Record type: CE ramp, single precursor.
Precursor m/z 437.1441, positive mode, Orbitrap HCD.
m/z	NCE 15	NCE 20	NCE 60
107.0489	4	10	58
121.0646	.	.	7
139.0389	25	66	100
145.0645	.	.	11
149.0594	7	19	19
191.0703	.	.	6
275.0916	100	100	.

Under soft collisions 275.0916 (C15H15O5+) leads; under hard collisions 139.0389 (C7H7O3+) leads.
What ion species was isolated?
[M+H]+
Dominant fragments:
275.0916 C15H15O5+, 149.0594 C9H9O2+, 139.0389 C7H7O3+, 107.0489 C7H7O+
Give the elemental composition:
C21H24O10
Identify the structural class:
Flavonoid glycosides
Proposed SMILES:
O(c1cc(O)c2c(c1)OC(c1ccc(O)cc1)C(O)C2)C1OC(CO)C(O)C(O)C1O
